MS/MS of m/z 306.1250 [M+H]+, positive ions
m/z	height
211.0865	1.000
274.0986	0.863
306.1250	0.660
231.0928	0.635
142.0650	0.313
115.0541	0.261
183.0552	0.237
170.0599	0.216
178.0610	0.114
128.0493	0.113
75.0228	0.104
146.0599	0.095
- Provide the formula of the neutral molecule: C15H16FN3O3
- Losses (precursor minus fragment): CH4O (methanol) to 274.0986
- Proposed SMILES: c1(C2NC(=O)NC3=C2C(=O)N(CCOC)C3)ccccc1F
- Which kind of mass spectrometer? Orbitrap ID-X, MSn scans merged into one pseudo-MS2
- CE: NCE 20/30/40/60 merged
